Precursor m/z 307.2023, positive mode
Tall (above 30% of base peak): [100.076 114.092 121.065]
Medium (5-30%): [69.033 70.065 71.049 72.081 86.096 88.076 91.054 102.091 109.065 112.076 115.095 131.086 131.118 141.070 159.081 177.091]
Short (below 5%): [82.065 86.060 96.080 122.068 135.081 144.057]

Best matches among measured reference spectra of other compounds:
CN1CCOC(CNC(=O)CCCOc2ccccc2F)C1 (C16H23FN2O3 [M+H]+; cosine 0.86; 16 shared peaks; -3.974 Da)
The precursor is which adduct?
[M+H]+
Monoisotopic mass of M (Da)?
306.1943
Formula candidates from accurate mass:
C17H26N2O3 (+2.2 ppm), C12H27ClN6O (+5.0 ppm), C17H26F4 (-6.7 ppm); 14 CHNOPSFCl formulas within 10 ppm
Which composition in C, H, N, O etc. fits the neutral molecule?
C17H26N2O3
Major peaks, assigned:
121.065 C8H9O+, 114.092 C6H12NO+, 100.076 C5H10NO+
Which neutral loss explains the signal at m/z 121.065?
C9H18N2O2
Predicted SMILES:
Cc1ccccc1OCCCC(=O)NCC1CN(C)CCO1
Structure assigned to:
N-[(4-methylmorpholin-2-yl)methyl]-4-(2-methylphenoxy)butanamide
Instrument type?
Bruker timsTOF Pro 2
Energy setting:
40 eV
CCS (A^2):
163.9
